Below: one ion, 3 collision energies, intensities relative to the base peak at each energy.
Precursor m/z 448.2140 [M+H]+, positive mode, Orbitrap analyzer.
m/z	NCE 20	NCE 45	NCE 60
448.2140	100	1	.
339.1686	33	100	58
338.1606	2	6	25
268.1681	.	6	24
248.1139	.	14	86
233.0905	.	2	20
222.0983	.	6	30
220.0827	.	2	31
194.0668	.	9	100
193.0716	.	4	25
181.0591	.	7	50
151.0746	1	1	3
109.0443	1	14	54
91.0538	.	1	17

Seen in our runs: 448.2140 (C25H27FN5O2+) tops the low-energy scan, 194.0668 (C7H8N5O2+) tops the high-energy scan.
Fragments	339.1686 C18H21N5O2+, 338.1606 C18H20N5O2+, 248.1139 C11H14N5O2+, 233.0905 C10H11N5O2+, 222.0983 C9H12N5O2+, 220.0827 C9H10N5O2+, 194.0668 C7H8N5O2+, 181.0591 C6H7N5O2+
Formula	C25H26FN5O2
Smiles	Cn1c(=O)[nH]c(=O)c2c1nc(N1CCC(Cc3ccccc3)CC1)n2Cc1ccccc1F
